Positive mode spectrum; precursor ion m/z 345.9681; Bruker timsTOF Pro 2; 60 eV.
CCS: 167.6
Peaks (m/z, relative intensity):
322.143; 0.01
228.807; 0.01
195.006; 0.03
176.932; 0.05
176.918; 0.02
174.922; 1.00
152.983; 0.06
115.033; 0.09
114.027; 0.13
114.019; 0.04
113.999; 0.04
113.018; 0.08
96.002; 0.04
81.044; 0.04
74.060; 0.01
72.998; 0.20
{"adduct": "[M+H]+", "neutral_mass": "344.9605", "precursor_ion": "C11H13BrN3OS2+", "fragments": "174.922 C5H4BrS+; 115.033 C4H7N2S+; 113.018 C4H5N2S+", "formula": "C11H12BrN3OS2", "rdbe": "7", "groups": "amide, aniline nitrogen, thiophene, thiazole, aryl bromide", "smiles": "CNc1ncc(C(=O)N(C)Cc2sccc2Br)s1"}
